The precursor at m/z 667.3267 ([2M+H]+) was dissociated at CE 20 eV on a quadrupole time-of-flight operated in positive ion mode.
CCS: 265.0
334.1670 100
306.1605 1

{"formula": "C19H19N5O", "smiles": "Cc1ccc(-n2nnnc2N2CCC3(C2)OCc2ccccc23)cc1"}
